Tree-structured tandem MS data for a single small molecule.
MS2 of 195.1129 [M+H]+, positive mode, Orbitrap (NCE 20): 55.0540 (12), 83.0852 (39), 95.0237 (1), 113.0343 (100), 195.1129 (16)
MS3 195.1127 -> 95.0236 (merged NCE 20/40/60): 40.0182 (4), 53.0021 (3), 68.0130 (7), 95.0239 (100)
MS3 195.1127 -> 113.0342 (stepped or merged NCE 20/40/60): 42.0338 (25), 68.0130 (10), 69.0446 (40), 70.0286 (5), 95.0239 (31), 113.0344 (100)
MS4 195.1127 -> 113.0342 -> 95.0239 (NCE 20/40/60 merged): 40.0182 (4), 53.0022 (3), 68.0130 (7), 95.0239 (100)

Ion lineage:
C10H15N2O2+ -(C6H12O)-> C4H3N2O+
C10H15N2O2+ -(C6H10)-> C4H5N2O2+ -(H2O)-> C4H3N2O+
Deduce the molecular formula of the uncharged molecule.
C10H14N2O2
Structure, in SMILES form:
c1(C(=O)O)cnn(C2CCCCC2)c1
